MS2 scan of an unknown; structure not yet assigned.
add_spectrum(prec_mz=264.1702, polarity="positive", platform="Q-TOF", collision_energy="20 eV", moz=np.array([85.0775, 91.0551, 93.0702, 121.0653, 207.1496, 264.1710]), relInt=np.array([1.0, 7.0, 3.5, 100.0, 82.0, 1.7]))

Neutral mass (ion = [M+H]+): 264.1702 - 1.0073 = 263.1629 Da.
formula_candidates=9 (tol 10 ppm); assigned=C14H21N3O2; error=-1.7 ppm; rdbe=6
Subformula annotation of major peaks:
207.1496 C12H19N2O+, loss of C2H3NO
121.0653 C8H9O+, loss of C6H13N3O
93.0702 C7H9+, loss of C7H13N3O2
91.0551 C7H7+, loss of C7H15N3O2; benzyl/tropylium
Structural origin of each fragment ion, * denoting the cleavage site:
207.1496 *N1CCN(Cc2ccccc2OC)CC1
121.0653 *Cc1ccccc1OC
93.0702 *Cc1ccccc1*
91.0551 *Cc1ccccc1*
The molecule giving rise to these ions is CNC(=O)N1CCN(Cc2ccccc2OC)CC1 (C14H21N3O2).
